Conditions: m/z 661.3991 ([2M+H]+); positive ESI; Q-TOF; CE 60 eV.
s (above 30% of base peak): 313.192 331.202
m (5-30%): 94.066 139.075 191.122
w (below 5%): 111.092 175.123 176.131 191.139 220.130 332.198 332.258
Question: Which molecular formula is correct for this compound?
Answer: C19H26N2O3
Question: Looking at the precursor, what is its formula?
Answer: C38H53N4O6+
Question: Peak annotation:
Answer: 331.202 C19H27N2O3+; 313.192 C19H25N2O2+; 175.123 C11H15N2+; 139.075 C8H11O2+; 94.066 C6H8N+
Question: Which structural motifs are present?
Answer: amide; alcohol; pyridine; piperidine
Question: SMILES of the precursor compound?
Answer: O=C(N1CCC(O)(Cc2ccncc2)CC1)C12CCCC1OCC2
